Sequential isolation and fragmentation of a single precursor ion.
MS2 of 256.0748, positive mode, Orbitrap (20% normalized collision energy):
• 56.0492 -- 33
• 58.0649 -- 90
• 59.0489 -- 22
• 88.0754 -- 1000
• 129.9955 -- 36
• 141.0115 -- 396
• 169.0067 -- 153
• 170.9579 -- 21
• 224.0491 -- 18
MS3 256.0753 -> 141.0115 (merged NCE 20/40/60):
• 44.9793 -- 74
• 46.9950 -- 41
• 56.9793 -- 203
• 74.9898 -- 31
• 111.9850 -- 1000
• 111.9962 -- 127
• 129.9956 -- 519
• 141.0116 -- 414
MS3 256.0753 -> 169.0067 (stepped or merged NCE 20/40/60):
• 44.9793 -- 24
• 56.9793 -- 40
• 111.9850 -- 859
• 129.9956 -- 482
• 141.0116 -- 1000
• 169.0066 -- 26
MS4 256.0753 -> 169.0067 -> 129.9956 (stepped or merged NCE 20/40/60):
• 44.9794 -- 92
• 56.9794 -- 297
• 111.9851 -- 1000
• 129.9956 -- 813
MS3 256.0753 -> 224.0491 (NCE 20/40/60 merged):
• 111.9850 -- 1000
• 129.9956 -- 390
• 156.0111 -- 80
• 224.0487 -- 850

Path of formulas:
C10H14N3O3S+ -(C5H9NO2)-> C5H5N2OS+
C10H14N3O3S+ -(C4H9NO)-> C6H5N2O2S+ -(C2HN)-> C4H4NO2S+
C10H14N3O3S+ -(CH4O)-> C9H10N3O2S+
Precursor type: [M+H]+. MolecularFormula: C10H13N3O3S. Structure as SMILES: C1C(=O)N(CCOC)CN1C(=O)c1cscn1.
